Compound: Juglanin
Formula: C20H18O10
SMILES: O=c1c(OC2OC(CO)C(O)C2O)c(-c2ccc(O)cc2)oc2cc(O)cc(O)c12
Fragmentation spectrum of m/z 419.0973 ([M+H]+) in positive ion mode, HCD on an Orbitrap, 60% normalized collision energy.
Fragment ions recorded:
| m/z | rel. int. |
|---|---|
| 55.0179 | 80 |
| 57.0335 | 128 |
| 121.0284 | 129 |
| 153.0183 | 188 |
| 165.0184 | 87 |
| 213.0548 | 69 |
| 258.0522 | 60 |
| 287.0551 | 999 |
